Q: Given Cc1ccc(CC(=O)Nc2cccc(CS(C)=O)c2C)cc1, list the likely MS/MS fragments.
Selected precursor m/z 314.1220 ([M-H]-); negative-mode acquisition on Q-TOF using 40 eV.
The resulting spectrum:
strong (>30%): 146.0616 [C9H8NO-]
medium (5-30%): 131.0377 [C8H5NO-] 236.1081 [C16H14NO-]
weak (<5%): 145.0529 [C9H7NO-] 250.1224 [C17H16NO-]
Ion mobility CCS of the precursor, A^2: 183.6
